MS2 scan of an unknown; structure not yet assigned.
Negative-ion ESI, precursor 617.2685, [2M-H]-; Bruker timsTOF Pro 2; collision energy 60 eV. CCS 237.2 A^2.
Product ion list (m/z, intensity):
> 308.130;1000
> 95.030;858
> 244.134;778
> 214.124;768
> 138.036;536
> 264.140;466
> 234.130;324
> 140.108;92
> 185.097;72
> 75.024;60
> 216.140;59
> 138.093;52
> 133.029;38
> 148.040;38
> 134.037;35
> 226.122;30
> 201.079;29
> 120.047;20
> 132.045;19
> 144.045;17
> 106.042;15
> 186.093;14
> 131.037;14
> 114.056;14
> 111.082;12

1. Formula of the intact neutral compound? C16H20FNO4
2. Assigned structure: N1(C(=O)c2ccc(C(=O)O)cc2F)CCC(CO)(CCC)C1
